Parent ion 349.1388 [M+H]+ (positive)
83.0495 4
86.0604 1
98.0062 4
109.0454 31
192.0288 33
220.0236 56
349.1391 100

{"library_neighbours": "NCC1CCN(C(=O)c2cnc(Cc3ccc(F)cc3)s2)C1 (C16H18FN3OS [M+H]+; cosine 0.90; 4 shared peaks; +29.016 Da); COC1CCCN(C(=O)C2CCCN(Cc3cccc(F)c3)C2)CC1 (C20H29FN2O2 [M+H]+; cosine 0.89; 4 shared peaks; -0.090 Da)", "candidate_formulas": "C13H24F3O5P (+0.5 ppm), C18H21FN2O2S (+2.1 ppm), C14H25Cl2F3N2 (-9.1 ppm); 87 CHNOPSFCl formulas within 10 ppm", "formula": "C18H21FN2O2S", "smiles": "CCN(CC1CCOC1)C(=O)c1cnc(Cc2ccc(F)cc2)s1", "instrument": "Bruker timsTOF Pro 2", "collision_energy": "20/40/60 eV combined", "ccs": "184.2"}
